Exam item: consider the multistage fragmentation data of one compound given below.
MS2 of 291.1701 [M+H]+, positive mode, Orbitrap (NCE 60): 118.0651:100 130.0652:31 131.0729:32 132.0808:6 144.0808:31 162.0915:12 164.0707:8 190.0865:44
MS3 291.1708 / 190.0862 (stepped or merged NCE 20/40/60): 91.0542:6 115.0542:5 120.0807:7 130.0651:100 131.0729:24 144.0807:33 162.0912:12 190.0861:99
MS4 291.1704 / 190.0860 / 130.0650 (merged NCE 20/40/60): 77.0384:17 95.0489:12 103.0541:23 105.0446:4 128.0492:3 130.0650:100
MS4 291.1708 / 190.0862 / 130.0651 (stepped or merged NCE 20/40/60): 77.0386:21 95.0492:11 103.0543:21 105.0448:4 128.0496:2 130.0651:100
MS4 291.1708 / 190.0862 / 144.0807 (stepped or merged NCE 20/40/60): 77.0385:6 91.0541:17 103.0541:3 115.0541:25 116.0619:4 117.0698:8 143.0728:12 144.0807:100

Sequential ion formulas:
C16H23N2O3+, minus C5H11NO gives C11H12NO2+, minus C2H4O2 gives C9H8N+
C16H23N2O3+, minus C5H11NO gives C11H12NO2+, minus C2H4O2 gives C9H8N+
C16H23N2O3+, minus C5H11NO gives C11H12NO2+, minus CH2O2 gives C10H10N+
Formula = C16H22N2O3
Smiles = CC(C)(C)OC(=O)CN1C(=O)C(N)CCc2ccccc21
